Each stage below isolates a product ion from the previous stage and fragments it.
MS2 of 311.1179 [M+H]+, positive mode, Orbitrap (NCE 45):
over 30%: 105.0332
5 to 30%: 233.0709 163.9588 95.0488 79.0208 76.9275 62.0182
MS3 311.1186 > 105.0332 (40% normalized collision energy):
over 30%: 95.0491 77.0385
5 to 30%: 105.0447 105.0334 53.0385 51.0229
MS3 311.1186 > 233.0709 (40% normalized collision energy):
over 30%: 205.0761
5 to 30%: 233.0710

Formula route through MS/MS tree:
C21H15N2O+ -(C14H10N2)-> C7H5O+
C21H15N2O+ -(C6H6)-> C15H9N2O+
Question: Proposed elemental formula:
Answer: C21H14N2O
Question: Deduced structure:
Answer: Cc1c(C#N)c2c3ccccc3ccn2c1C(=O)c1ccccc1
